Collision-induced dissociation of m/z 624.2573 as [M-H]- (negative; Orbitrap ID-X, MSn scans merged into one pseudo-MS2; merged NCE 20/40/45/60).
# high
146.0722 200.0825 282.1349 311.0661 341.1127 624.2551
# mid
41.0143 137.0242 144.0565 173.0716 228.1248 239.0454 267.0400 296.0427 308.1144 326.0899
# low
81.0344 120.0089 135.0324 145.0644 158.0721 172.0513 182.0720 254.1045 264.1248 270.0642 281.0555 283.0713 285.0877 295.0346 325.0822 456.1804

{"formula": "C33H35N7O6", "fragments": "341.1127 C18H17N2O5-; 325.0822 C17H13N2O5-; 264.1248 C15H14N5-; 228.1248 C12H14N5-; 173.0716 C10H9N2O-", "name": "CHMFL-BMX-078", "smiles": "C=CC(=O)Nc1cc(Nc2ncc(C(=O)Nc3cc(NC(=O)c4cc(OC)c(OC)c(OC)c4)ccc3C)c(NC)n2)ccc1C"}
